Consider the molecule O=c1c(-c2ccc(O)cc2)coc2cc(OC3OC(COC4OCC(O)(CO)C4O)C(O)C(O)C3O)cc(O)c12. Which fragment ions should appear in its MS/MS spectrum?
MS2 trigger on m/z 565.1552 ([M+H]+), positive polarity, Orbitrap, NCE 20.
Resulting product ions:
strong (>30%): 271.0602 [C15H11O5+]
medium (5-30%): 433.1129 [C21H21O10+]
weak (<5%): 133.0494 [C5H9O4+] 115.0388 [C5H7O3+]
